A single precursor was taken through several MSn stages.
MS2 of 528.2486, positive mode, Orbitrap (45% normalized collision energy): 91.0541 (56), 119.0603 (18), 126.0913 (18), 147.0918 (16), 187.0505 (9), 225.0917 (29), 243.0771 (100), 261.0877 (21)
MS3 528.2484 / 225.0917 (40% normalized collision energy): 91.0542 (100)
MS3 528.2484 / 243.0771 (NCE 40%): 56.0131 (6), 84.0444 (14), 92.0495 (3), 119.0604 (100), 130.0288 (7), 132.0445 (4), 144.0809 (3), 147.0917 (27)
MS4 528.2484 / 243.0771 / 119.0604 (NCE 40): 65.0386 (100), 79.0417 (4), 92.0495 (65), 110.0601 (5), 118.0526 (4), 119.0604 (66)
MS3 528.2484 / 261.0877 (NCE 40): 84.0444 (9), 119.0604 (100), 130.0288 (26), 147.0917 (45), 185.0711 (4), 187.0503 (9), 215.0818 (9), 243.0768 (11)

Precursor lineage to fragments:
C31H34N3O5+, minus C16H21N3O3 gives C15H13O2+
C31H34N3O5+, minus C18H23NO2 gives C13H11N2O3+, minus C6H4O3 gives C7H7N2+
{"adduct": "[M+H]+", "formula": "C31H33N3O5", "smiles": "Cc1cc(C(O)=C2C(=O)C(=O)N(CCCN3CCOCC3)C2c2ccncc2)ccc1OCc1ccccc1"}
